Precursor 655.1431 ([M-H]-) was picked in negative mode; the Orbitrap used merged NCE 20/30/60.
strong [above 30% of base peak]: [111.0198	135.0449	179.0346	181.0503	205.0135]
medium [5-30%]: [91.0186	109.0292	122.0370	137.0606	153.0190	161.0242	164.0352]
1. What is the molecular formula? C30H28N2O15
2. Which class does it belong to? Nucleosides, nucleotides, and analogues > Pyrimidine nucleosides
3. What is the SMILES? C=C(Oc1cc(C(=O)OCC2OC(n3ccc(=O)[nH]c3=O)C(OC(C)=O)C2OC(=O)c2c(C)cc(O)cc2OC)ccc1O)C(=O)O
